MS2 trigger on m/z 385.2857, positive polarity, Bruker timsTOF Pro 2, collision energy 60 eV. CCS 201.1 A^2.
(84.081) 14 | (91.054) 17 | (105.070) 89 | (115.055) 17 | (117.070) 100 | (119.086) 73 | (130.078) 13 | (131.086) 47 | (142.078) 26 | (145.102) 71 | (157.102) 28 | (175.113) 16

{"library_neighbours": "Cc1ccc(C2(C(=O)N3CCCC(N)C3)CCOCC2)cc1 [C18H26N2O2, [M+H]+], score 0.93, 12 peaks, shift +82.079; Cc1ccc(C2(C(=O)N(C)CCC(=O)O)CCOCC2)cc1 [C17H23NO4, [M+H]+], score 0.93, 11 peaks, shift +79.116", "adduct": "[M+H]+", "candidate_formulas": "C21H37FN2O3 (-1.0 ppm), C24H36N2O2 (+1.9 ppm), C22H41O3P (-2.4 ppm), C18H38F2N2O4 (-4.0 ppm); 23 CHNOPSFCl formulas within 10 ppm", "formula": "C24H36N2O2", "diagnostic_ions": "84.081 = tetrahydropyridinium (piperidine type)", "groups": "amide, tertiary amine, benzene ring, piperidine", "smiles": "C1CCCC(N2CCC(NC(=O)C3(c4ccc(C)cc4)CCOCC3)CC2)C1"}
